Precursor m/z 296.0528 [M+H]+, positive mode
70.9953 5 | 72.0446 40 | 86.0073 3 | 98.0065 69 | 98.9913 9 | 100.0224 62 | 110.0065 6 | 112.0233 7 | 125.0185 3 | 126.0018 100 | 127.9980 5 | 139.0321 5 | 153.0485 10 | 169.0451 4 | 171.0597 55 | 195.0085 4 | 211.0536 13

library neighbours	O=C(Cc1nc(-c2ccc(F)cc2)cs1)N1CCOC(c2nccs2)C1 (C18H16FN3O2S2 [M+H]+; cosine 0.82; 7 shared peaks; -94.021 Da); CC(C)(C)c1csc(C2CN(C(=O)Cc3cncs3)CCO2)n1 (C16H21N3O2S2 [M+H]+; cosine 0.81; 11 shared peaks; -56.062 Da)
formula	C12H13N3O2S2
precursor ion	C12H14N3O2S2+
smiles	O=C(Cc1cncs1)N1CCOC(c2nccs2)C1
instrument	Bruker timsTOF Pro 2
collision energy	40 eV
ccs	163.9
